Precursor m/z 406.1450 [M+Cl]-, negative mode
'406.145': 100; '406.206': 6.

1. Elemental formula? C19H22FN5O2
2. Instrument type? Orbitrap ID-X
3. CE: 15% (normalized)
